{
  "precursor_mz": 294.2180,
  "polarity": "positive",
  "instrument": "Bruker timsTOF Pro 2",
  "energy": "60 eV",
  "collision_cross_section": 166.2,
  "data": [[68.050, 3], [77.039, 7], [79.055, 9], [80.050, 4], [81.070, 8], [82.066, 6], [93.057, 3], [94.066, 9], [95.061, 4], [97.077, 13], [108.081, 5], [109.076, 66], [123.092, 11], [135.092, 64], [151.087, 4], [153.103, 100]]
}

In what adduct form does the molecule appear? [M+H]+. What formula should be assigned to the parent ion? C16H28N3O2+. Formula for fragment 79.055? C6H7+. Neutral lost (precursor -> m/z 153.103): C8H15NO. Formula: C16H27N3O2. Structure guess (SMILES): c1(C)cc(C)nn1CC1CN(CC2CCCCO2)CCO1. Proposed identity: 2-[(3,5-dimethyl-1H-pyrazol-1-yl)methyl]-4-[(oxan-2-yl)methyl]morpholine.
